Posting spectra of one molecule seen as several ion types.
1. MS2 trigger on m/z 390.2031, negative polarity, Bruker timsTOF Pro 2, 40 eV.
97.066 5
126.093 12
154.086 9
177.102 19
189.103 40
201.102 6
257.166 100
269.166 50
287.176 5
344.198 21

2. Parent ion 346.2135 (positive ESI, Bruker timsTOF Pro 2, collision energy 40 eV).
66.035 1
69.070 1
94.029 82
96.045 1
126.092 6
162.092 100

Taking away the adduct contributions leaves 345.2049 from 390.2031 as [M+HCOO]-; 345.2062 from 346.2135 as [M+H]+.
1. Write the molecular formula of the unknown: C19H27N3O3
2. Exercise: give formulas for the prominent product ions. from the [M+H]+ precursor, 162.092 C10H12NO+, 126.092 C7H12NO+, 94.029 C5H4NO+
3. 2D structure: CNC(=O)C12CCOCC1CN(C(=O)c1cccn1C1CCCC1)C2
4. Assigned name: (3aR,7aR)-2-(1-cyclopentyl-1H-pyrrole-2-carbonyl)-N-methyl-octahydropyrano[3,4-c]pyrrole-7a-carboxamide
